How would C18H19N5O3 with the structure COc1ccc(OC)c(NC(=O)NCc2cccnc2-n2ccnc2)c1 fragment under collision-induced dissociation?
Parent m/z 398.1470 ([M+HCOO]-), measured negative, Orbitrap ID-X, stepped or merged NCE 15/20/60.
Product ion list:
above 30% of base peak at m/z 122.025,137.048,199.062,352.141.
5-30% at m/z 44.998,67.030,144.057,152.071.
below 5% at m/z 41.998,50.003,93.046,284.104.
